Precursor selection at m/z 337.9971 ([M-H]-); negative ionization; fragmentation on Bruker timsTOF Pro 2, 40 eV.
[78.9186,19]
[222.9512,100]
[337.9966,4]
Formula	C13H14BrN3OS
Fragments	78.9186 Br-
Smiles	CC(C)(C)c1nsc(NC(=O)c2ccccc2Br)n1
